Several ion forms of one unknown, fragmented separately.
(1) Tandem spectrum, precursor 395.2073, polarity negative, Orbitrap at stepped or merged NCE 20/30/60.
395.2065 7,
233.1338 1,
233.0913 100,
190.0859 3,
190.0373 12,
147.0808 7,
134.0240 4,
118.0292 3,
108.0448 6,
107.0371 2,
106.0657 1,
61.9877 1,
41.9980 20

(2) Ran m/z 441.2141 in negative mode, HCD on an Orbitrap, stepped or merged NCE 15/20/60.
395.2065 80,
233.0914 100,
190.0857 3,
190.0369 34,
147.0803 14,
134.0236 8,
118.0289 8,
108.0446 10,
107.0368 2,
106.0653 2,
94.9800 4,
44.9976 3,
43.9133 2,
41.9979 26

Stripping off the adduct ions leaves 396.2146 from 395.2073 as [M-H]-, 396.2159 from 441.2141 as [M+HCOO]-.
FORMULA	C22H28N4O3
FRAGMENTS	from the [M+HCOO]- precursor, 147.0803 C8H9N3-; 41.9979 CNO-
SMILES	CC(C)C(NC(=O)N1CCN(c2ccccc2)CC1)C(=O)Nc1ccc(O)cc1
